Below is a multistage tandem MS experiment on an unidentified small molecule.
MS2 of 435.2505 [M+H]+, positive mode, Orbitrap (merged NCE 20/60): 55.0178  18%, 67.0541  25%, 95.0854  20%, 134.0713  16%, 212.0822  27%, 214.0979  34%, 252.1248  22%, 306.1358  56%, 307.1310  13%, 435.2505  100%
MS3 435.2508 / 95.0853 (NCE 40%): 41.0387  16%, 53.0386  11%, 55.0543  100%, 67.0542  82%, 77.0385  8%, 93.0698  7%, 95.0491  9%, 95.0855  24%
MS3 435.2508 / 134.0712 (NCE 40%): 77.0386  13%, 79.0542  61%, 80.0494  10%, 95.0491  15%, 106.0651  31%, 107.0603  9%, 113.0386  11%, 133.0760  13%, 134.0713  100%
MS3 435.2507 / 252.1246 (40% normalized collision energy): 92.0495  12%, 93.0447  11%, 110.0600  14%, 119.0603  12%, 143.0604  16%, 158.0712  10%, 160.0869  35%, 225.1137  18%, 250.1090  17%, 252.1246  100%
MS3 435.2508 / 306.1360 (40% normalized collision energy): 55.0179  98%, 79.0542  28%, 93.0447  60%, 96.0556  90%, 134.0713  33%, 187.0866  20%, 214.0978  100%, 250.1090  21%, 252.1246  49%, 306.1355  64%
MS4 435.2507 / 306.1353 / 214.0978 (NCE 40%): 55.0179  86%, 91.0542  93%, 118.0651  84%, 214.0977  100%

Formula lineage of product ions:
C24H31N6O2+, minus C17H20N6O2 gives C7H11+
C24H31N6O2+, minus C10H17NO2 gives C14H14N5+
C24H31N6O2+, minus C7H15NO gives C17H16N5O+, minus C5H4N2 gives C12H12N3O+
{"formula": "C24H30N6O2", "smiles": "C=CC(=O)Nc1cccc(Nc2cc(N3CCCCC3CCO)nc3c(CC)cnn23)c1", "name": "CDK12-IN-E9"}
